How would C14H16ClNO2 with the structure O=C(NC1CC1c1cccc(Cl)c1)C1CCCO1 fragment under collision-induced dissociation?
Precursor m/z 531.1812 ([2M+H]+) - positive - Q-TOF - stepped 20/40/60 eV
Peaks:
Strong [30-100%]: 168.0578, 266.0947
Medium [5-30%]: 71.0495, 125.0158, 151.0310
Weak [0-5%]: 115.0540, 116.0617, 116.0703, 128.0707
Ion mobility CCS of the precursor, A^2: 222.7
